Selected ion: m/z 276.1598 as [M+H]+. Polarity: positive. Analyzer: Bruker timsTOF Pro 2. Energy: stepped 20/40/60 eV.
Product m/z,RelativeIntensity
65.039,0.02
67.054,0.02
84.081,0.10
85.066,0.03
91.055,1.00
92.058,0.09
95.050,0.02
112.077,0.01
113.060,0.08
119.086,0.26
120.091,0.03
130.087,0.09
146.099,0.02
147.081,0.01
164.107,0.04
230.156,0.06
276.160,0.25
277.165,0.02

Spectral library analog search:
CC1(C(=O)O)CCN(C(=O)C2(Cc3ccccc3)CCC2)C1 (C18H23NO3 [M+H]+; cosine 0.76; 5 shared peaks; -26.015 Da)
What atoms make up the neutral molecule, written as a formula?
C16H21NO3
Annotate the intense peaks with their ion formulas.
130.087 C6H12NO2+, 119.086 C9H11+, 113.060 C6H9O2+, 91.055 C7H7+, 84.081 C5H10N+
Q: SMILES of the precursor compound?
c1ccccc1CC(C)C(=O)NC(C)(C(=O)O)C1CC1
